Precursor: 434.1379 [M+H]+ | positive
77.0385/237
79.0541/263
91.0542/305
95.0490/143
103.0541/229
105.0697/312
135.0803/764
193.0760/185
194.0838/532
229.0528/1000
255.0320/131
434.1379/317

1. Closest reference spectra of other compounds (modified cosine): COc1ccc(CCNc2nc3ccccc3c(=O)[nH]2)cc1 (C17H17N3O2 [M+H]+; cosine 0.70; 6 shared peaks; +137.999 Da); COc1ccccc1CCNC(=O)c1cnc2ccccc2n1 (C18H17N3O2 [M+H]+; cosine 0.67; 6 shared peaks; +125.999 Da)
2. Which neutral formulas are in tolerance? C23H20ClN5O2 (+0.2 ppm), C15H23F4N3O5S (+2.7 ppm), C20H26ClF2NO3S (+3.8 ppm), C11H22F2N7O7P (+4.6 ppm); 104 CHNOPSFCl formulas within 5 ppm
3. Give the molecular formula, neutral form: C23H20ClN5O2
4. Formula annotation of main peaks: 135.0803 C9H11O+, 105.0697 C8H9+, 91.0542 C7H7+
5. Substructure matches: amide; methoxy; benzene ring; pyridine; aryl chloride
6. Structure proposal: N(C(=O)c1nnn(-c2ccc(Cl)cc2)c1-c1cccnc1)C(C)c1ccc(OC)cc1
7. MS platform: Orbitrap ID-X, MSn scans merged into one pseudo-MS2
8. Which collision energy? merged NCE 20/30/40/60
